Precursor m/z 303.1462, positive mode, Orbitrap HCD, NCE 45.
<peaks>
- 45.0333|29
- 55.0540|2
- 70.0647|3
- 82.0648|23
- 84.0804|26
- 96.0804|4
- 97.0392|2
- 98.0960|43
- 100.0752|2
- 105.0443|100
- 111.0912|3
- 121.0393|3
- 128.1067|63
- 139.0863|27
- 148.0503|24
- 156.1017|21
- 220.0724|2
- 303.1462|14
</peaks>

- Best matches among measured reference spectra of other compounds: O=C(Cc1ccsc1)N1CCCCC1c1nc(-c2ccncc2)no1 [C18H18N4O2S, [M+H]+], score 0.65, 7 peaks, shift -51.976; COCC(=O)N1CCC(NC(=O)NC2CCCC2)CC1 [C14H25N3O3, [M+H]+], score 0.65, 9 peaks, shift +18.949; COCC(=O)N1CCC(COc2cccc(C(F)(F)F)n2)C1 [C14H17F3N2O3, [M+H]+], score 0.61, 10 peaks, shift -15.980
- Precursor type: [M+H]+
- Exact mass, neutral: 302.1379
- Molecular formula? C15H18N4O3
- MS2 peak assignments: 128.1067 C7H14NO+; 105.0443 C6H5N2+; 98.0960 C6H12N+
- Name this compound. 2-METHOXY-1-{2-[3-(PYRIDIN-3-YL)-1,2,4-OXADIAZOL-5-YL]PIPERIDIN-1-YL}ETHAN-1-ONE
- Canonical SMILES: COCC(=O)N1CCCCC1c1nc(-c2cccnc2)no1
